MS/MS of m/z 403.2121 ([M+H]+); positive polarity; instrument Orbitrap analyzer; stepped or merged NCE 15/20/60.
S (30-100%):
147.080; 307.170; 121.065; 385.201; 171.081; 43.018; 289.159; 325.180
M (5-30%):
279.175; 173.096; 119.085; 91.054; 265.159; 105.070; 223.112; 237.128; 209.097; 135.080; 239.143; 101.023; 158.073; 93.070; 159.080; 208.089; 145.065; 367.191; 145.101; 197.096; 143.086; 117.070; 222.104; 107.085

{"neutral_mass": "402.2042", "formula": "C23H30O6", "smiles": "CC(=O)OCC(=O)C1(O)CCC2C3CCC4=CC(=O)C=CC4(C)C3C(O)CC21C", "name": "prednisolone acetate", "reported_from": "Rehmannia glutinosa"}
